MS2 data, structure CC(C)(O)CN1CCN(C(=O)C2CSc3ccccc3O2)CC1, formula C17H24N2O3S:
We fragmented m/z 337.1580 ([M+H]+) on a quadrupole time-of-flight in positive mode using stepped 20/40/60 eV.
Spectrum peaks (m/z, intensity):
Product m/z	82.0655	98.0607	98.0969	123.0268	124.0763	141.1394	151.0222	152.1076	195.1498	213.1607	319.1484	337.1594
Height	4	2	7	5	20	12	17	18	63	5	63	100
ion	C5H8N+	C5H8NO+	C6H12N+	C7H7S+	C7H10NO+	C8H17N2+	C8H7OS+	C9H14NO+	C11H19N2O+	C11H21N2O2+	C17H23N2O2S+	C17H25N2O3S+
CCS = 180.2
